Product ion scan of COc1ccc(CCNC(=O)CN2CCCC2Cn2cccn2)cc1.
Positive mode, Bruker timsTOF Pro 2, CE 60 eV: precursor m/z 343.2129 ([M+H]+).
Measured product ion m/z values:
135.081	165
121.065	59
105.070	112
103.054	54
96.081	999
84.081	57
79.054	65
CCS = 177.7
